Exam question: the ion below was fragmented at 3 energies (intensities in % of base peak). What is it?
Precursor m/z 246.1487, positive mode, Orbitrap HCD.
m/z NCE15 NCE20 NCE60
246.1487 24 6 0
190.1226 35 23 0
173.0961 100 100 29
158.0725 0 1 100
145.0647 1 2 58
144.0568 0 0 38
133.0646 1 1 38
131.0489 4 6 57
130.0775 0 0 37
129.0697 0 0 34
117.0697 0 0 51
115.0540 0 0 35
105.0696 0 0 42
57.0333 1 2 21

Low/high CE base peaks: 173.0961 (C12H13O+) / 158.0725 (C11H10O+).
Adduct: [M+H]+
Fragments: 190.1226 C12H16NO+; 173.0961 C12H13O+; 158.0725 C11H10O+; 145.0647 C10H9O+; 144.0568 C10H8O+; 133.0646 C9H9O+; 131.0489 C9H7O+; 130.0775 C10H10+
Formula: C15H19NO2
Class: Organoheterocyclic compounds / Coumarans
Smiles: CCC(=O)NCC1CC1c1cccc2c1CCO2
Name: Tasimelteon
